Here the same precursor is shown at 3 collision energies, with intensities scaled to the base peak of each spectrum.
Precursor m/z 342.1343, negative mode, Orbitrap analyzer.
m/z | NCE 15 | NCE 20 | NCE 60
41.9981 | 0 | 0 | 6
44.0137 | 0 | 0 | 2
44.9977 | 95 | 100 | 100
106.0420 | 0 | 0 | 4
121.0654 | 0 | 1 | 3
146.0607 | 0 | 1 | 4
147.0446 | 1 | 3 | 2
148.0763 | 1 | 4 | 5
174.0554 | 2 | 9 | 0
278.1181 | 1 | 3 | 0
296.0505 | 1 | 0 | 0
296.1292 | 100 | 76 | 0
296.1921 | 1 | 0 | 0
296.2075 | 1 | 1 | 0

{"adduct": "[M+HCOO]-", "fragments": "296.1292 C18H18NO3-", "formula": "C18H19NO3", "smiles": "COc1cccc(CC(=O)NC2c3ccccc3CC2O)c1"}
